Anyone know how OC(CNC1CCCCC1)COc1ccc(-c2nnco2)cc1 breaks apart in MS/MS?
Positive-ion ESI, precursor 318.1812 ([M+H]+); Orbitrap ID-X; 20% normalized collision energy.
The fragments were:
[74.060, 3] C3H8NO+
[163.050, 6] C8H7N2O2+
[179.058, 3]
[236.103, 30] C11H14N3O3+
[318.181, 100] C17H24N3O3+
